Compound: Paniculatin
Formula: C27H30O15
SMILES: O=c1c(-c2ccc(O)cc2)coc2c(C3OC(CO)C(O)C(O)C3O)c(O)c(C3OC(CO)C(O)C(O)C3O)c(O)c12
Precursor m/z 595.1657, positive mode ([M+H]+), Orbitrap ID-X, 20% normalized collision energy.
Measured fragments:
Peak m/z,Intensity
325.0720,0.08
337.0707,0.11
355.0811,0.23
361.0703,0.03
379.0819,0.26
391.0815,0.05
403.0823,0.06
409.0924,0.27
421.0921,0.12
427.1035,0.26
439.1027,0.16
457.1132,1.00
475.1234,0.17
481.1127,0.21
511.1236,0.13
523.1239,0.15
541.1342,0.12
559.1443,0.09
